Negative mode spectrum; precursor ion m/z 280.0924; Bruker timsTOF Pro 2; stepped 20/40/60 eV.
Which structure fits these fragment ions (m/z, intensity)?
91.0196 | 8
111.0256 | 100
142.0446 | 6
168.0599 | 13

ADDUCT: [M-H]-
FORMULA: C13H16FN3OS
SMILES: C(CSc1nnc(C(C)C)[nH]1)Oc1ccc(F)cc1
